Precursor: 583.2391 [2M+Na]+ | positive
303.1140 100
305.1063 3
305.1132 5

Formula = C14H20N2O2S
Fragments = 303.1140 C14H20N2NaO2S+
Instrument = Bruker timsTOF Pro 2
Collision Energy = 20/40/60 eV combined
Ccs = 253.4
